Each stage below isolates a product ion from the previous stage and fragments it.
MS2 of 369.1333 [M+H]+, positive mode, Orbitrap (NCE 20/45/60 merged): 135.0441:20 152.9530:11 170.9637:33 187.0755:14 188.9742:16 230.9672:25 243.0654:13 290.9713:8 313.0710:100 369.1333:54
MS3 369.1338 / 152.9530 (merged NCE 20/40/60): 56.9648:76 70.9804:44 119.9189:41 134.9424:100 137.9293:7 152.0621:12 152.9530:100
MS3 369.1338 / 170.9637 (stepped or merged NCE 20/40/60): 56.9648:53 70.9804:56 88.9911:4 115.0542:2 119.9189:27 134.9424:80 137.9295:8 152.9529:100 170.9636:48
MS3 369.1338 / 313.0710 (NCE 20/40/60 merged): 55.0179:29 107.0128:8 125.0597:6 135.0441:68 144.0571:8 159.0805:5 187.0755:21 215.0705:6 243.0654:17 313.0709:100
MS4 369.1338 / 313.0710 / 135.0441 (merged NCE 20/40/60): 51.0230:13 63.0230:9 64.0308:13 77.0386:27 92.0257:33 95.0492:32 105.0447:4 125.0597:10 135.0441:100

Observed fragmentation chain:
C21H21O6+, minus C4H8 gives C17H13O6+
Molecular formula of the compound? C21H20O6. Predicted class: Flavones. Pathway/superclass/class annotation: Shikimates and Phenylpropanoids / Flavonoids. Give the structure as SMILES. CC1(C)CCc2c(cc(O)c3c(=O)c(O)c(-c4ccc(OC)cc4)oc23)O1. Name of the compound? Anhydroicaritin.
